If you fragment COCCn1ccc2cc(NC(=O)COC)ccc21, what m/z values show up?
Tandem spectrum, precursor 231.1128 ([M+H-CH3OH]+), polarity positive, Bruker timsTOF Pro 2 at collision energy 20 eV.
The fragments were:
intense (>30%) | 231.1131 [C13H15N2O2+]	203.1187 [C12H15N2O+]	199.0866 [C12H11N2O+]	171.0924 [C11H11N2+]
moderate (5-30%) | 190.1107 [C11H14N2O+]	172.0629 [C10H8N2O+]	145.0778 [C9H9N2+]
faint (<5%) | 173.1072 [C11H13N2+]	160.0767 [C10H10NO+]	159.0914 [C10H11N2+]	158.0813	143.0719 [C10H9N+]
